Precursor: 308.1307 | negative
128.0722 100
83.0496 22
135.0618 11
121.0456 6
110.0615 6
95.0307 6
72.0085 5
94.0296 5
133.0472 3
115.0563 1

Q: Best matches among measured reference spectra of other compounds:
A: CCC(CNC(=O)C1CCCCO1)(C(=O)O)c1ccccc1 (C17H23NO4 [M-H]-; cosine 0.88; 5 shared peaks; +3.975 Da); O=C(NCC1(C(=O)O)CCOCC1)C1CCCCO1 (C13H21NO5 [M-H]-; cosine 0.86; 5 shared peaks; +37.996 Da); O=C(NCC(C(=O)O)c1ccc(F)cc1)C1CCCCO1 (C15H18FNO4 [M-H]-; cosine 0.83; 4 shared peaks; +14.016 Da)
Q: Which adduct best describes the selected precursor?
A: [M-H]-
Q: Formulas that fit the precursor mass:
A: C16H20FNO4 (+1.1 ppm), C11H20F5NO3 (+5.3 ppm), C6H19ClF3N9 (-7.9 ppm), C9H23N7OS2 (-8.3 ppm), C13H24FNO4S (-9.8 ppm); 31 CHNOPSFCl formulas within 10 ppm
Q: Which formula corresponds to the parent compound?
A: C16H20FNO4
Q: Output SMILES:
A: O=C(O)C(CNC(=O)C1CCCCO1)Cc1cccc(F)c1
Q: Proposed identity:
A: 2-[(3-fluorophenyl)methyl]-3-[(oxan-2-yl)formamido]propanoic acid
Q: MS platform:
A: Bruker timsTOF Pro 2
Q: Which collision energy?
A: 60 eV
Q: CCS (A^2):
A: 177.8
